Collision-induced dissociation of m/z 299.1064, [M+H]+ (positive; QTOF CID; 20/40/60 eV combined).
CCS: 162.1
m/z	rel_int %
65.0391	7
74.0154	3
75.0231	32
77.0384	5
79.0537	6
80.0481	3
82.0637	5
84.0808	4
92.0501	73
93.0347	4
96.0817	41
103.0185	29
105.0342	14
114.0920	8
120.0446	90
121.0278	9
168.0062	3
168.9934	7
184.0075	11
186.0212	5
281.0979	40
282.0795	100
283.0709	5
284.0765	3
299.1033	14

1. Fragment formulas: 282.0795 C13H16NO4S+; 120.0446 C7H6NO+; 96.0817 C6H10N+; 92.0501 C6H6N+; 75.0231 C6H3+
2. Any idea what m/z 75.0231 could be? C6H3+
3. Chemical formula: C13H18N2O4S
4. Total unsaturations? 6
5. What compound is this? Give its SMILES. CC1CN(S(=O)(=O)c2cccc(C(N)=O)c2)CC1CO
